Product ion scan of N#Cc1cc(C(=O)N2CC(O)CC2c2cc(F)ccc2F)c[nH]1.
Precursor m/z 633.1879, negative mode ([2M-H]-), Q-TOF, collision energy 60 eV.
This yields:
ABUNDANT (> 30 %) at m/z 316.0909 [C16H12F2N3O2-].
LESS ABUNDANT (5–30 %) at m/z 278.0740 [C16H9FN3O-] 296.0842 [C16H11FN3O2-].
LOW ABUNDANCE (≤ 5 %) at m/z 91.0309 176.0467 [C8H6N3O2-] 178.0683 211.0680.
Collision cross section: 287.2
